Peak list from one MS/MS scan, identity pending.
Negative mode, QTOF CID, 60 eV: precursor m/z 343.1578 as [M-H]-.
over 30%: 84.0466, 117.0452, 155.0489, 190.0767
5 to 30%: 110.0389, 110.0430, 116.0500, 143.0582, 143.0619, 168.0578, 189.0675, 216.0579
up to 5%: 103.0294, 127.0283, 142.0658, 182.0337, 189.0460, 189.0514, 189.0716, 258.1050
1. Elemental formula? C18H21FN4O2
2. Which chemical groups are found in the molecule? amide; lactam; benzene ring; pyrazole; aryl fluoride
3. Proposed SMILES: CCC(C(=O)Nc1ccc(-n2cc(C)cn2)c(F)c1)N1CCCC1=O
